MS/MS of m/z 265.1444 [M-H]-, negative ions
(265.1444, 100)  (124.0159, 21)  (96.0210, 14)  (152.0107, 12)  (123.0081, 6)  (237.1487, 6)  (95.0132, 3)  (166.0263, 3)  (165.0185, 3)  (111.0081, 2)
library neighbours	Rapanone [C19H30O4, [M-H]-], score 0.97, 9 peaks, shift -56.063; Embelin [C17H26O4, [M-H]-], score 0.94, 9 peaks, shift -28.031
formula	C15H22O4
fragments	237.1487 C14H21O3-, 166.0263 C8H6O4-, 152.0107 C7H4O4-, 124.0159 C6H4O3-, 123.0081 C6H3O3-, 96.0210 C5H4O2-, 95.0132 C5H3O2-
neutral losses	CO (carbon monoxide) to 237.1487
name	Homoembelin
smiles	CCCCCCCCCC1=C(O)C(=O)C=C(O)C1=O
instrument	Orbitrap ID-X
collision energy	stepped or merged NCE 20/60
